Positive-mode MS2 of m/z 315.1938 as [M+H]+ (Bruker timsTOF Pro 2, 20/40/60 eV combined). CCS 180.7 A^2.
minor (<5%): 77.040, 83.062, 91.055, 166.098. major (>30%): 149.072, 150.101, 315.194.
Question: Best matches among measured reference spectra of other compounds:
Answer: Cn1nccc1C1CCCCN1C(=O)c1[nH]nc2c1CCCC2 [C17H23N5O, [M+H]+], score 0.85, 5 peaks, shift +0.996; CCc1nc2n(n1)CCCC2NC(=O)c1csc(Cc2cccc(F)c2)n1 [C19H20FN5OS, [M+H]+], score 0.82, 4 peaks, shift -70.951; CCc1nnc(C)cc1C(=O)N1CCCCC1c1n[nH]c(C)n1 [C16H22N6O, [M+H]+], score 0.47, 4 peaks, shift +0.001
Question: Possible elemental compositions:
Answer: C8H24ClFN10 (+2.3 ppm), C16H22N6O (+3.2 ppm), C12H27FN2O6 (+3.8 ppm), C11H22F4N6 (+7.4 ppm), C13H26N6OS (-7.5 ppm); 22 CHNOPSFCl formulas within 10 ppm
Question: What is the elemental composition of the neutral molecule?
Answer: C16H22N6O
Question: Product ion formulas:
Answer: 166.098 C8H12N3O+, 150.101 C8H12N3+, 149.072 C8H9N2O+
Question: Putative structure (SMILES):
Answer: CCc1nc2n(n1)CCCC2NC(=O)c1cc2n(n1)CCCC2
